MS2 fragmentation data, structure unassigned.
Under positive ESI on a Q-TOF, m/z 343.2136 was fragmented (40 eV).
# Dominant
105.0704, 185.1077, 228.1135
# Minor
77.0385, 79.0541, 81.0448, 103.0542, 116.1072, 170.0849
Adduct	[M+H]+
Neutral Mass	342.2056
Fragments	228.1135 C13H14N3O+; 185.1077 C12H13N2+; 105.0704 C8H9+; 79.0541 C6H7+
Formula	C19H26N4O2
Groups	urea, benzene ring, morpholine, imidazole
Name	3-ethyl-N-{[1-(2-phenylethyl)-1H-imidazol-2-yl]methyl}morpholine-4-carboxamide
Smiles	CCC1COCCN1C(=O)NCc1nccn1CCc1ccccc1
